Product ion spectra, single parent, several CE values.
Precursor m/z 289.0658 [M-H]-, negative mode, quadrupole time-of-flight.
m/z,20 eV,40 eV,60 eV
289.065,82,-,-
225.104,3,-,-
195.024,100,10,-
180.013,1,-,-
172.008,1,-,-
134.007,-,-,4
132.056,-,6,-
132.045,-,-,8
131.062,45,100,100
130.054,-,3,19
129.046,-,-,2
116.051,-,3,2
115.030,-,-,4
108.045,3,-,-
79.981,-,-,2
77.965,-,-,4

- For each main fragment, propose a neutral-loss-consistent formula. 195.024 C8H7N2O2S-
- Which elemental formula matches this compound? C14H14N2O3S
- Structure, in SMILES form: Cc1cc(C#N)ccc1S(=O)(=O)NCc1ccoc1C
